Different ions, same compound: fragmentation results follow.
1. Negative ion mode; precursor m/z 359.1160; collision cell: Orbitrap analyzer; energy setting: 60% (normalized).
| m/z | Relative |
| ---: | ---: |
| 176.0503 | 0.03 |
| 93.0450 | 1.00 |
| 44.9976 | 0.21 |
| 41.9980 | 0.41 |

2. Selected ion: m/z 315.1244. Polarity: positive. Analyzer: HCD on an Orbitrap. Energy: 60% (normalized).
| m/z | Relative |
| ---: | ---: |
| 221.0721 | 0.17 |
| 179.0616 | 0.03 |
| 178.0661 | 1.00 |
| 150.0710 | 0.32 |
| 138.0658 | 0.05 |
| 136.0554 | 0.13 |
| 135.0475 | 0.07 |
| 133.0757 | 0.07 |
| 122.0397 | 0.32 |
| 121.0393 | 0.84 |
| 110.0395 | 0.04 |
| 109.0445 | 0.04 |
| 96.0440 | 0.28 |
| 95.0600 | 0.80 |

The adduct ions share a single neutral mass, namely 314.1178 from 359.1160 as [M+HCOO]-, 314.1171 from 315.1244 as [M+H]+.
formula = C16H15FN4O2
fragments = from the [M+H]+ precursor, 178.0661 C10H9FNO+, 150.0710 C9H9FN+, 122.0397 C7H5FN+, 121.0393 C6H5N2O+, 95.0600 C5H7N2+
smiles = c1(N2CC(NC(=O)Nc3ccccn3)CC2=O)ccc(F)cc1
